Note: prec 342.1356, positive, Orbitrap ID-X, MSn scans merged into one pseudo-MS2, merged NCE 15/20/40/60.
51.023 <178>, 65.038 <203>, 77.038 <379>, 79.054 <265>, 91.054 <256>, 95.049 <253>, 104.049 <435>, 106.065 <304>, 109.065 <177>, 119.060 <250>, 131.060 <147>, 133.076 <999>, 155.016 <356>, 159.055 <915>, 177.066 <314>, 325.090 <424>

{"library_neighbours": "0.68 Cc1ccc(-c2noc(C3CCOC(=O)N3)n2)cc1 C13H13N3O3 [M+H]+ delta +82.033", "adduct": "[M+H]+", "neutral_mass": "341.1288", "formula": "C17H16FN5O2", "precursor_ion": "C17H17FN5O2+", "smiles": "Cc1ccc(-n2nnc(C(=O)NCCOc3ccc(F)cc3)n2)cc1"}
